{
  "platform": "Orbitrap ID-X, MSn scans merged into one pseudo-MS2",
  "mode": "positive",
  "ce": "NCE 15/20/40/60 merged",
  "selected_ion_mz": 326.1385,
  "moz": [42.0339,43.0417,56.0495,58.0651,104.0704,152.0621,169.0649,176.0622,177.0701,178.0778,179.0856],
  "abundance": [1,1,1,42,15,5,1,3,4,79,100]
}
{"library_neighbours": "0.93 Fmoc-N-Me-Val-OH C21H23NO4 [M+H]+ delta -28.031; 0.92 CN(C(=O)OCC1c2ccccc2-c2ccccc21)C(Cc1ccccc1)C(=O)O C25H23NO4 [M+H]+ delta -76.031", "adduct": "[M+H]+", "candidate_formulas": "C19H19NO4 (-0.6 ppm), C12H19N7O2S (-2.7 ppm), C20H20FNS (+3.6 ppm); 25 CHNOPSFCl formulas within 5 ppm", "formula": "C19H19NO4", "fragments": "179.0856 C14H11+, 178.0778 C14H10+, 152.0621 C12H8+, 104.0704 C4H10NO2+, 58.0651 C3H8N+", "class": "Fluorenes", "smiles": "CC(C(=O)O)N(C)C(=O)OCC1c2ccccc2-c2ccccc21", "name": "Fmoc-N-Me-Ala-OH"}
